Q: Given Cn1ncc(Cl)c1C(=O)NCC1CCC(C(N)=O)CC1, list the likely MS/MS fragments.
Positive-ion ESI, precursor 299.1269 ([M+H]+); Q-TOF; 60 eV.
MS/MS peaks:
79.029; 12% <C4H3N2+>,
80.038; 30% <C4H4N2+>,
80.062; 11% <C6H8+>,
143.001; 100% <C5H4ClN2O+>
